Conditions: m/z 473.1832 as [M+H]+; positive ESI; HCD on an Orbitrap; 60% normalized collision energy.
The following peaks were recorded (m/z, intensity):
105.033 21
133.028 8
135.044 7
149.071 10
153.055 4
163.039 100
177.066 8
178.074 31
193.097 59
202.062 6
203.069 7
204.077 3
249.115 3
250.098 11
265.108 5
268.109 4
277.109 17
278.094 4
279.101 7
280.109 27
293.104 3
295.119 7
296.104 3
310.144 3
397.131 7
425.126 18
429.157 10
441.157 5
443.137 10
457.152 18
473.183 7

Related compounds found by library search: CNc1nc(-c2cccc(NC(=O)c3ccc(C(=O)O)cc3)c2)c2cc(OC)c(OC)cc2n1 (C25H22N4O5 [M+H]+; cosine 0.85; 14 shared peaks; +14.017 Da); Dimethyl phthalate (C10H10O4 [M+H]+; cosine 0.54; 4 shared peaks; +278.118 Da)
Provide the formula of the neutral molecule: C26H24N4O5
Assign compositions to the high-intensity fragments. 280.109 C16H14N3O2+; 163.039 C9H7O3+; 105.033 C7H5O+
What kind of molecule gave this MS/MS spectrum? Benzenoids > Benzene and substituted derivatives > Anilides
Structural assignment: CNc1nc(-c2cccc(NC(=O)c3ccc(C(=O)OC)cc3)c2)c2cc(OC)c(OC)cc2n1
Substance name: Lotamilast
